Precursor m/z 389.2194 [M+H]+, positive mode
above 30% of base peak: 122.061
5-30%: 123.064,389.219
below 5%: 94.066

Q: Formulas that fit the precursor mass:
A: C21H24N8 (-0.7 ppm), C20H28N4O4 (+2.8 ppm), C17H32N4O4S (-5.9 ppm), C19H32O8 (+6.2 ppm); 67 CHNOPSFCl formulas within 10 ppm
Q: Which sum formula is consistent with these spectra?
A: C20H28N4O4
Q: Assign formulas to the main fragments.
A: 122.061 C7H8NO+, 94.066 C6H8N+
Q: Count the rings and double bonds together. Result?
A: 9
Q: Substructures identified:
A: amide, methoxy, piperidine
Q: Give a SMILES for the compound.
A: COC1(c2nc(C3CCOCC3)no2)CCN(C(=O)c2ccc(C)n2C)CC1
Q: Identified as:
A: 1-(1,5-dimethyl-1H-pyrrole-2-carbonyl)-4-methoxy-4-[3-(oxan-4-yl)-1,2,4-oxadiazol-5-yl]piperidine
Q: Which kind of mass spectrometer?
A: Bruker timsTOF Pro 2
Q: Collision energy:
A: 20/40/60 eV combined
Q: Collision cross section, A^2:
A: 185.5
